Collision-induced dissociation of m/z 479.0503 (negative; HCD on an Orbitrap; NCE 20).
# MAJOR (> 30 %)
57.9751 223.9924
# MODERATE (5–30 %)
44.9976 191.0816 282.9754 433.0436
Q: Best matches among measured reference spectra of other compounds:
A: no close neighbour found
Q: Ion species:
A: [M+HCOO]-
Q: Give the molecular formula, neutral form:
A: C18H15FN4O4S2
Q: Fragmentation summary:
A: 433.0436 C18H14FN4O4S2-
Q: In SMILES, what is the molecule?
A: COc1ccc(CN(c2ncns2)S(=O)(=O)c2ccc(F)c(C#N)c2)c(OC)c1
